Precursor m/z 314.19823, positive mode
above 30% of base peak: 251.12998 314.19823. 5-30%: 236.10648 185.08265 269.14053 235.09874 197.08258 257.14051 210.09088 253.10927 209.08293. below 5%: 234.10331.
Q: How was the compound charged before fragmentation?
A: [M+H]+
Q: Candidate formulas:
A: C14H24FN5O2 (-1.4 ppm), C17H23N5O (+2.2 ppm), C9H27N7O3S (+4.3 ppm); 8 CHNOPSFCl formulas within 5 ppm
Q: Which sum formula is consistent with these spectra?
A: C17H23N5O
Q: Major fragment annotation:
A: 269.14053 C15H17N4O+; 251.12998 C15H15N4+; 235.09874 C14H11N4+; 197.08258 C11H9N4+; 185.08265 C10H9N4+
Q: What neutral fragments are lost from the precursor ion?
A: C2H7N (dimethylamine or ethylamine) to 269.14053
Q: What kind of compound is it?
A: Organoheterocyclic compounds > Quinolines and derivatives > Imidazoquinolines
Q: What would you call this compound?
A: Gardiquimod
Q: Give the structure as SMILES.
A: CCNCc1nc2c(N)nc3ccccc3c2n1CC(C)(C)O
Q: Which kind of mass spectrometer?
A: Orbitrap ID-X
Q: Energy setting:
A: stepped or merged NCE 20/45/60
